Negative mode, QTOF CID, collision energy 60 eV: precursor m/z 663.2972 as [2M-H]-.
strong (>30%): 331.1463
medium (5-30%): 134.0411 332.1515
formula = C18H21FN2O3
smiles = O=C(NC1CCOC2(CCOCC2)C1)c1cc2cc(F)ccc2[nH]1
